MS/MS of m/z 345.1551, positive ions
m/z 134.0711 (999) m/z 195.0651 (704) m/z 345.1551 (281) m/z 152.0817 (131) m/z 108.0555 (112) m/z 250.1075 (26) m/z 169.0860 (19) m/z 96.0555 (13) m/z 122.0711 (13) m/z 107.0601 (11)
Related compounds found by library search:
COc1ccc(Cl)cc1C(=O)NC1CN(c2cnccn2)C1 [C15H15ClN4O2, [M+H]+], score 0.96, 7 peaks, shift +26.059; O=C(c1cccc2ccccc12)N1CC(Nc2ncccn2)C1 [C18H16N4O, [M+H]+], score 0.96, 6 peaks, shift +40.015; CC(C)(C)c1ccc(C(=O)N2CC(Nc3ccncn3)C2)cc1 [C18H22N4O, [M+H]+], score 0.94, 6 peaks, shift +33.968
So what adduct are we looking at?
[M+H]+
Formula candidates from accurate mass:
C14H24ClF3N2O2 (0.0 ppm), C17H20N4O4 (-1.8 ppm), C10H25FN6O2S2 (+4.0 ppm); 30 CHNOPSFCl formulas within 5 ppm
State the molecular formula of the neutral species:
C17H20N4O4
What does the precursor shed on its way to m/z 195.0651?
C7H10N4
SMILES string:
COc1cc(C(=O)NC2CN(c3cnccn3)C2)cc(OC)c1OC
MS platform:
Orbitrap ID-X
Which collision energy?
NCE 30
